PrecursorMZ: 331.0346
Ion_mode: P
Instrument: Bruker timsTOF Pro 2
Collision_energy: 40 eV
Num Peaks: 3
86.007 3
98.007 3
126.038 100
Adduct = [M+H]+
Neutral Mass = 330.0263
Formula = C13H15ClN2O2S2
Precursor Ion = C13H16ClN2O2S2+
Fragments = 126.038 C6H8NS+
Smiles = Cc1ccc(S(=O)(=O)NC(C)(C)c2nccs2)cc1Cl
Name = 3-chloro-4-methyl-N-[2-(1,3-thiazol-2-yl)propan-2-yl]benzene-1-sulfonamide
